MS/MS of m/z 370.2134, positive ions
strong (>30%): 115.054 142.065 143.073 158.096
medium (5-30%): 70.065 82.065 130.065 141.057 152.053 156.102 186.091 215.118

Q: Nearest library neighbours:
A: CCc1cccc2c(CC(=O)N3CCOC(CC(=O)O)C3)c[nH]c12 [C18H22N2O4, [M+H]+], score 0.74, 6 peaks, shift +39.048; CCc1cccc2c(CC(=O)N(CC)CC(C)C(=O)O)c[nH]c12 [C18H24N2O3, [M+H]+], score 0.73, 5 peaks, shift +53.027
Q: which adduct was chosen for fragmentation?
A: [M+H]+
Q: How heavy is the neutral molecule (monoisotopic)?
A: 369.2052
Q: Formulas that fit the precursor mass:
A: C15H33Cl2N5O (-0.3 ppm), C13H29ClFN7O2 (+1.6 ppm), C21H27N3O3 (+2.4 ppm), C11H28FN9O2S (-2.6 ppm), C18H31ClF3NO (+4.1 ppm); 24 CHNOPSFCl formulas within 5 ppm
Q: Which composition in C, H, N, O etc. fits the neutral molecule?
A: C21H27N3O3
Q: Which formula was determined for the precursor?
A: C21H28N3O3+
Q: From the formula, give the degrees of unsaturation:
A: 10
Q: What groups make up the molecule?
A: amide, lactam, benzene ring, indole, piperidine
Q: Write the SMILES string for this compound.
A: CCc1cccc2c(CC(=O)N3CCC4(CC3)NC(=O)C(CC)O4)c[nH]c12
Q: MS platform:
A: Orbitrap ID-X, MSn scans merged into one pseudo-MS2
Q: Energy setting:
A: stepped or merged NCE 20/30/40/60
